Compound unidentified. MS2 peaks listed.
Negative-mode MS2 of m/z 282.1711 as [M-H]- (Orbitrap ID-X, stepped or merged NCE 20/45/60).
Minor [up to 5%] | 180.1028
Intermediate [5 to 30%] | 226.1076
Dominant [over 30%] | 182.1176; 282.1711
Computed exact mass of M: 283.1784
Which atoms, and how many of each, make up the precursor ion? C15H24NO4-
Assign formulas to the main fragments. 226.1076 C11H16NO4-; 180.1028 C10H14NO2-
Which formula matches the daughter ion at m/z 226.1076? C11H16NO4-
What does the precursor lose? C4H8 (butene) to 226.1076
Assigned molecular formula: C15H25NO4
rdbe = 4
Which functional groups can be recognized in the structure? carboxylic acid; carbamate; pyrrolidine
Structural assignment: CC(C)(C)OC(=O)N1CCC2(CCC(C(=O)O)CC2)C1
